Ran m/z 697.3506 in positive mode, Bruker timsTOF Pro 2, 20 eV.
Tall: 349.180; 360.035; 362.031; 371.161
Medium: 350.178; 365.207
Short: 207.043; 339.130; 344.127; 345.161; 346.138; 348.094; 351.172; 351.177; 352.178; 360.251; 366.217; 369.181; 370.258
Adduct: [2M+H]+
Formula: C15H28N2O5S
Smiles: CC(C)(C)C1OCCCC1CNS(=O)(=O)N1CCCC1C(=O)O
